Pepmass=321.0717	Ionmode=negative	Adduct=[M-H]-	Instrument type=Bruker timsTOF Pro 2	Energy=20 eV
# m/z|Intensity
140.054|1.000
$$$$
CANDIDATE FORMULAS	C15H15FN2O3S (+0.7 ppm), C12H20Cl2N4S (+1.3 ppm), C11H15FN2O8 (-7.0 ppm); 83 CHNOPSFCl formulas within 10 ppm
FORMULA	C15H15FN2O3S
PRECURSOR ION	C15H14FN2O3S-
NAME	2-fluoro-5-{2-[2-(propan-2-yl)-1,3-thiazol-4-yl]acetamido}benzoic acid
SMILES	c1sc(C(C)C)nc1CC(=O)Nc1ccc(F)c(C(=O)O)c1
